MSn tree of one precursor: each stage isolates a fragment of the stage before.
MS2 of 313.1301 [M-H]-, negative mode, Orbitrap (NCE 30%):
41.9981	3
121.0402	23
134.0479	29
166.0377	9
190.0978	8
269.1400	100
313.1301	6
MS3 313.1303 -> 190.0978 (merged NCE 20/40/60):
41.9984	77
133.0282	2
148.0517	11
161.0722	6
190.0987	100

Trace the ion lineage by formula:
C16H17N4O3- -(C6H5NO2)-> C10H12N3O-
Which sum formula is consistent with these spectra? C16H18N4O3. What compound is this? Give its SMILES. Cn1cc(C2CC(C(=O)O)CN(C(=O)c3ccncc3)C2)cn1.
